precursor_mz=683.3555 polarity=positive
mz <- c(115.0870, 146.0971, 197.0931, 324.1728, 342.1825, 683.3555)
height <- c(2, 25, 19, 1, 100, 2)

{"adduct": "[2M+H]+", "formula": "C19H23N3O3", "fragments": "342.1825 C19H24N3O3+, 197.0931 C9H13N2O3+, 146.0971 C10H12N+", "groups": "amide, lactam, benzene ring", "smiles": "O=C(NC1CCCNC1=O)C1CC(=O)N(c2ccc3c(c2)CCC3)C1", "instrument": "Bruker timsTOF Pro 2", "collision_energy": "stepped 20/40/60 eV", "ccs": "253.0"}
